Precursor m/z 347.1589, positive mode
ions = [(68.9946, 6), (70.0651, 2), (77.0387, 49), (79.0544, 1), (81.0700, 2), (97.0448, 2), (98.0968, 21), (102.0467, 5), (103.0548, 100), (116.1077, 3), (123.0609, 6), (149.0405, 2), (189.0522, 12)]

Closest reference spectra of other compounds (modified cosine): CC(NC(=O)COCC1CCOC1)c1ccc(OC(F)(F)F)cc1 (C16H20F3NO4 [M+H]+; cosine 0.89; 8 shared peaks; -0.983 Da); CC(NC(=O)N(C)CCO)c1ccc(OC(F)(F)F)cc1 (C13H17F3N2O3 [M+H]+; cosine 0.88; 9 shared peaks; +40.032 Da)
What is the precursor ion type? [M+H]+
Mass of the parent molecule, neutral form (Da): 346.1504
Candidate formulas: C15H26ClF3O3 (-1.8 ppm), C16H21F3N2O3 (+3.5 ppm), C10H24ClFN6O4 (-4.4 ppm); 65 CHNOPSFCl formulas within 10 ppm
MolecularFormula: C16H21F3N2O3
Annotated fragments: 189.0522 C9H8F3O+; 103.0548 C8H7+; 102.0467 C8H6+; 98.0968 C6H12N+; 77.0387 C6H5+; 68.9946 CF3+
Indicative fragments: 77.0387 = phenyl
Which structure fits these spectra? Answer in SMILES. CC1CN(C(=O)NC(C)c2ccc(OC(F)(F)F)cc2)CC(C)O1
Which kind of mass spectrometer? Bruker timsTOF Pro 2
Collision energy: 60 eV
Collision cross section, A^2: 182.9
